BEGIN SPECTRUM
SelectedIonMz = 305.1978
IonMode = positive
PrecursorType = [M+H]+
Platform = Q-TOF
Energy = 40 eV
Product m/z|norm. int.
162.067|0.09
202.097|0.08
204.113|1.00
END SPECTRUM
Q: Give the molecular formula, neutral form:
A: C16H24N4O2
Q: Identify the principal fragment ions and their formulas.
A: 204.113 C11H14N3O+; 202.097 C11H12N3O+; 162.067 C8H8N3O+
Q: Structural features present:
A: alcohol, urea, pyridine, piperidine, pyrrolidine
Q: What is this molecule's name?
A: 4-hydroxy-N-{[2-(pyrrolidin-1-yl)pyridin-4-yl]methyl}piperidine-1-carboxamide
Q: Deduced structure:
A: O=C(NCc1ccnc(N2CCCC2)c1)N1CCC(O)CC1
